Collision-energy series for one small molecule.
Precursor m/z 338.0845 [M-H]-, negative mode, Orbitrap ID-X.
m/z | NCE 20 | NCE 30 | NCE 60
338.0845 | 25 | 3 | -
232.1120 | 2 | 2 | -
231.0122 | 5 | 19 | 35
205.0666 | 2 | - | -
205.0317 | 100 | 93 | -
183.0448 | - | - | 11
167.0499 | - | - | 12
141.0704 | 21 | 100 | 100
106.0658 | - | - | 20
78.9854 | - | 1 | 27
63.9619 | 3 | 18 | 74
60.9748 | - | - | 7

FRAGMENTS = 231.0122 C12H7O3S-; 205.0317 C11H9O2S-; 106.0658 C7H8N-; 78.9854 CH3O2S-; 63.9619 O2S-
FORMULA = C19H17NO3S
NAME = N-(3-methylphenyl)-2-(2-naphthylsulfonyl)acetamide
SMILES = c12ccccc1cc(S(=O)(=O)CC(=O)Nc1cccc(C)c1)cc2
